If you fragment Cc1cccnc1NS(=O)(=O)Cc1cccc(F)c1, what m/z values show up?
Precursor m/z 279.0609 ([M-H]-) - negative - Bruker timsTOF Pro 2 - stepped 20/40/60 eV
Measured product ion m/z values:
279.0616 999 C13H12FN2O2S-
170.9916 38 C7H4FO2S-
170.0152 362 C6H6N2O2S-
106.0539 411 C6H6N2-
105.0458 118 C6H5N2-
